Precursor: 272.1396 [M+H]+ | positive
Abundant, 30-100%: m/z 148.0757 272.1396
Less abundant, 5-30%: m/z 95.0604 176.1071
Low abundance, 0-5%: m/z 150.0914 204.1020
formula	C15H17N3O2
precursor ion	C15H18N3O2+
fragments	204.1020 C12H14NO2+; 176.1071 C11H14NO+; 150.0914 C9H12NO+; 148.0757 C9H10NO+; 95.0604 C5H7N2+
groups	amide, phenol, benzene ring, pyrazole
smiles	CC(C(=O)N1CCc2ccc(O)cc2C1)n1cccn1
instrument	Orbitrap ID-X
collision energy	NCE 20%
